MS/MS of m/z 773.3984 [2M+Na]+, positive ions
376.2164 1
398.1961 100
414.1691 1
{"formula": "C22H25N5O", "instrument": "Bruker timsTOF Pro 2", "collision_energy": "40 eV", "ccs": "265.9"}
